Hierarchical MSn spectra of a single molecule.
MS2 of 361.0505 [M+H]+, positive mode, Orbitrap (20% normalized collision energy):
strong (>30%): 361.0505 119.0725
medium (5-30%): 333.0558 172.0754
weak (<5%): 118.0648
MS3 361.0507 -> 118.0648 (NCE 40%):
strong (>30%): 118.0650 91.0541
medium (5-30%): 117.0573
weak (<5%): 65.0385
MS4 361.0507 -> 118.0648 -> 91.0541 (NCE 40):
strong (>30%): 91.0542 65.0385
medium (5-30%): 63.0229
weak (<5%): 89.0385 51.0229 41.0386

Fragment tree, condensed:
C18H15Cl2N2O2+ -(C10H7Cl2NO2)-> C8H8N+ -(CHN)-> C7H7+
Question: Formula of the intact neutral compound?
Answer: C18H14Cl2N2O2
Question: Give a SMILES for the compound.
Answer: O=C1CC(N2CCc3ccccc32)C(=O)N1c1cc(Cl)cc(Cl)c1
